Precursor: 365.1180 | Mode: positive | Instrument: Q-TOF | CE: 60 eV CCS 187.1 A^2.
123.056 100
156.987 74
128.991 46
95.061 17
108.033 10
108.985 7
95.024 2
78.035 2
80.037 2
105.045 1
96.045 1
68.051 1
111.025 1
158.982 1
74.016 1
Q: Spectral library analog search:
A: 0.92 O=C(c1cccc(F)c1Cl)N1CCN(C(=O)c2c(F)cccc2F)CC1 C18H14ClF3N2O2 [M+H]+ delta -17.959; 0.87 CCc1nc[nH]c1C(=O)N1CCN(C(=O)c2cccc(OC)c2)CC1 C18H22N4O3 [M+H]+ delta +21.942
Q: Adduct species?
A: [M+H]+
Q: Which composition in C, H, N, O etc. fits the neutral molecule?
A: C17H18ClFN4O2
Q: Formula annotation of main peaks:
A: 128.991 C6H3ClF+
Q: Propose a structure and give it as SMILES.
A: CCc1[nH]ncc1C(=O)N1CCN(C(=O)c2ccc(F)cc2Cl)CC1
